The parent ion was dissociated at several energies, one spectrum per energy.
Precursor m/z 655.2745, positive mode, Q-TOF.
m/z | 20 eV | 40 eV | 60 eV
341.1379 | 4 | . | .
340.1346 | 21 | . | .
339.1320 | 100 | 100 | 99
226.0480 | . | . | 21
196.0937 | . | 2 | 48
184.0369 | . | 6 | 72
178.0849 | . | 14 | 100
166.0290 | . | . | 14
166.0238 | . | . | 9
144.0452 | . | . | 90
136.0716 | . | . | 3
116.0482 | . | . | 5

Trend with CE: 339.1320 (C17H20N2NaO4+) dominant early, 178.0849 (C8H13NNaO2+) dominant late.
Question: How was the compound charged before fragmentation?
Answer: [2M+Na]+
Question: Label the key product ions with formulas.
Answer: 339.1320 C17H20N2NaO4+; 196.0937 C8H15NNaO3+; 178.0849 C8H13NNaO2+; 166.0290 C11H4NO+; 144.0452 C9H6NO+
Question: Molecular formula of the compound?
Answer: C17H20N2O4
Question: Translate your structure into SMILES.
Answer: O=C(O)CCN(C(=O)c1ccc2[nH]ccc2c1)C1CCOCC1
Question: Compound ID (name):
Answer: 3-[1-(1H-indol-5-yl)-N-(oxan-4-yl)formamido]propanoic acid
